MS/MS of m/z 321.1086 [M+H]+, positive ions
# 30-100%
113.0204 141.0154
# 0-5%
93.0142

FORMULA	C13H18F2N2O3S
FRAGMENTS	141.0154 C7H3F2O+, 113.0204 C6H3F2+
SMILES	S(=O)(=O)(CCCC)NCCNC(=O)c1c(F)cccc1F
INSTRUMENT	Bruker timsTOF Pro 2
COLLISION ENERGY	60 eV
CCS	167.6
